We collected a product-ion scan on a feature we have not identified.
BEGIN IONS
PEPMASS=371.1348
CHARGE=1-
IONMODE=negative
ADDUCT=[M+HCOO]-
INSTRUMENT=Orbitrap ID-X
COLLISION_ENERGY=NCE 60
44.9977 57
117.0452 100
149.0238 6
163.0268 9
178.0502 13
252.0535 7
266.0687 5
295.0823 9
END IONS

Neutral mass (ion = [M+HCOO]-): 371.1348 - 44.9982 = 326.1366 Da.
Mass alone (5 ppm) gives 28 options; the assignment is C17H18N4O3, error -4.0 ppm, RDBE 11.
Fragment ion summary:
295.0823 C15H11N4O3-, loss of C3H8O2
149.0238 C8H5O3-, loss of C10H14N4O2
Assigned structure COc1cc(-c2nnn(-c3ccccc3)c2N)cc(OC)c1OC; molecular formula C17H18N4O3.
